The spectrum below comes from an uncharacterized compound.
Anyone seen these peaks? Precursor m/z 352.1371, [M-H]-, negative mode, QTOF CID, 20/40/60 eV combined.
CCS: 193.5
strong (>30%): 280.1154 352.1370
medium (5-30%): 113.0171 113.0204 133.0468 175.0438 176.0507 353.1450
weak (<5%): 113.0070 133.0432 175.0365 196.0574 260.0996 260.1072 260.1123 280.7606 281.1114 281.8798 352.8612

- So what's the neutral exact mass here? 353.1439
- Precursor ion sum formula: C18H20F2NO4-
- MS2 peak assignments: 280.1154 C15H16F2NO2-, 175.0438 C10H6FNO-, 113.0204 C6H3F2-
- Formula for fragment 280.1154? C15H16F2NO2-
- what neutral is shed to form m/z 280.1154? C3H4O2
- Empirical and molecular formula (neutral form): C18H21F2NO4
- What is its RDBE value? 8
- Substructures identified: carboxylic acid, amide, benzene ring, aryl fluoride
- Chemical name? 3-{1-[2-(2,6-difluorophenyl)cyclopropyl]-N-[(oxolan-2-yl)methyl]formamido}propanoic acid
- Propose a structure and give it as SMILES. O=C(O)CCN(CC1CCCO1)C(=O)C1CC1c1c(F)cccc1F
